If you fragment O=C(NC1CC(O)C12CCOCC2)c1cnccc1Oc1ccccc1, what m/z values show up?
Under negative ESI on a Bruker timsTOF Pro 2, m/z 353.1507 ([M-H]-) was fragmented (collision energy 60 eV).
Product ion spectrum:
92.051;100 C6H6N-,93.035;4 C6H5O-,94.030;33 C5H4NO-,94.038;5,102.037;3 C7H4N-,116.049;30,118.066;14 C8H8N-,119.025;8 C6H3N2O-,168.047;5 C11H6NO-,169.040;5,170.063;5 C11H8NO-,184.111;17,195.057;3 C12H7N2O-,221.073;10 C14H9N2O-
